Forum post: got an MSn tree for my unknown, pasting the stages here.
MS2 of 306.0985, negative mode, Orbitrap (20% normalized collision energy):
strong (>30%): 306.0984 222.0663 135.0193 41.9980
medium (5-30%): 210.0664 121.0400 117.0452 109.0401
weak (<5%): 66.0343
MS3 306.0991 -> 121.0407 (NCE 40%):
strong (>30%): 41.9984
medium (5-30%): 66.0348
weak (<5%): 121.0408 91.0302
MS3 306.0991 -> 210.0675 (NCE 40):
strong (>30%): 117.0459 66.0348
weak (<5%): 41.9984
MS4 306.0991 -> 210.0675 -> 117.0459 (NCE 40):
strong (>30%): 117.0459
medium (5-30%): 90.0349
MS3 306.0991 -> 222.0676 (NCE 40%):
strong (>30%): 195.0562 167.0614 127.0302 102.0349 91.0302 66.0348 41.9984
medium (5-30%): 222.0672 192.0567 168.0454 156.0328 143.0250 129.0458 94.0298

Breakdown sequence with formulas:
C16H12N5O2- -(C10H7N3O)-> C6H5N2O-
C16H12N5O2- -(C4H4N2O)-> C12H8N3O- -(C5H3NO)-> C7H5N2-
C16H12N5O2- -(C3H4N2O)-> C13H8N3O-
{"adduct": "[M-H]-", "formula": "C16H13N5O2", "smiles": "Cc1nc(Cn2cccc2C(=O)Nc2cccc(C#N)c2)no1", "name": "N-(3-cyanophenyl)-1-[(5-methyl-1,2,4-oxadiazol-3-yl)methyl]-1H-pyrrole-2-carboxamide"}
